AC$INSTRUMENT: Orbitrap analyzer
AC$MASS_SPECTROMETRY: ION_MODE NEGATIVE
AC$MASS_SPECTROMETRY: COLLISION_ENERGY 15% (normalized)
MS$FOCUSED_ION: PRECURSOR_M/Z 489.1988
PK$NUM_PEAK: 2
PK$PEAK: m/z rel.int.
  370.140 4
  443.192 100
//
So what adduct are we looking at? [M+HCOO]-
Mass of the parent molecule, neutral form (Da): 444.2009
Formula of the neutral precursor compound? C22H28N4O6
Annotate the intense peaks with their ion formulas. 443.192 C22H27N4O6-, 370.140 C19H20N3O5-
What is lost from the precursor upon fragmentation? CH2O2 (formic acid from the adduct) to 443.192
What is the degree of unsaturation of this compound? 11
Output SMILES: c12c(O)ccc(O)c1C(=O)c1c(NCCNCCO)ccc(NCCNCCO)c1C2=O
Proper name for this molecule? mitoxantrone
